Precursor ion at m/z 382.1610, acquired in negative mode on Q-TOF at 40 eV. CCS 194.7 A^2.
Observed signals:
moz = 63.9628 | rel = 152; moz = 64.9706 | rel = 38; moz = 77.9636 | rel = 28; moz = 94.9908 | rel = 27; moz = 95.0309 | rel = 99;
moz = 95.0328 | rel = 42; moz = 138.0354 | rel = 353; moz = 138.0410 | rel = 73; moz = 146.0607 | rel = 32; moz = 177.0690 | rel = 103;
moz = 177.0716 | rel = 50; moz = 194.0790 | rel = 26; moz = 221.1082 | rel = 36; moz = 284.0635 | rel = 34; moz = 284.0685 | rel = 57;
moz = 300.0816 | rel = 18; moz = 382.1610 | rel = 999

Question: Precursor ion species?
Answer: [M-H]-
Question: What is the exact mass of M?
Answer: 383.1679
Question: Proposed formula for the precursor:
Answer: C18H25FN3O3S-
Question: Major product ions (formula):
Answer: 177.0716 C11H10FO-, 95.0309 C6H4F-, 63.9628 O2S-
Question: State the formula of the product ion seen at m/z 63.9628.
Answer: O2S-
Question: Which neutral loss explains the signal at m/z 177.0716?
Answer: C7H15N3O2S
Question: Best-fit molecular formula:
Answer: C18H26FN3O3S
Question: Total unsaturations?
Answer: 7
Question: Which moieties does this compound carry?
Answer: amide, sulfonamide, benzene ring, piperidine, aryl fluoride
Question: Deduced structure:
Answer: CC1CCCCN1S(=O)(=O)NC1CCN(C(=O)c2ccccc2F)CC1
